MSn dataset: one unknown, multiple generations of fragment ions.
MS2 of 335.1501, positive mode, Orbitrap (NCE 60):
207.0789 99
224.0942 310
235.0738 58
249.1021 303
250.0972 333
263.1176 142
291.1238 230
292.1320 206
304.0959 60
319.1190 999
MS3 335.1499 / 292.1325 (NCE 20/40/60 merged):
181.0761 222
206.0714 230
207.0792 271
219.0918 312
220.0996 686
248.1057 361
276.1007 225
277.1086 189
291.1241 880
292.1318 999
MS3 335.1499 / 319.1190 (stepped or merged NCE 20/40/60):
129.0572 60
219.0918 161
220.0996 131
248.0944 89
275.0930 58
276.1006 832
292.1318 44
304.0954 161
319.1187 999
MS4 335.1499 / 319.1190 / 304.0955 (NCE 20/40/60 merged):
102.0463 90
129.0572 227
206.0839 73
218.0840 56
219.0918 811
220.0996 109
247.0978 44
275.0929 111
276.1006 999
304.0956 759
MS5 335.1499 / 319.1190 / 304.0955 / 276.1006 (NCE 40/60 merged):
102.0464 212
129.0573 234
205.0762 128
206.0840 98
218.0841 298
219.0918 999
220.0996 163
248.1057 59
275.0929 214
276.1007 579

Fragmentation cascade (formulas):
C19H19N4O2+, minus CH4 gives C18H15N4O2+, minus CH3 gives C17H12N4O2+, minus CO gives C16H12N4O+
1. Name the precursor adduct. [M+H]+
2. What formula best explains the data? C19H18N4O2
3. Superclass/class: Organoheterocyclic compounds > Benzimidazoles > Phenylbenzimidazoles
4. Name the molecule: pimobendan
5. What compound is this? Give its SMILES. COc1ccc(-c2nc3ccc(C4=NNC(=O)CC4C)cc3[nH]2)cc1
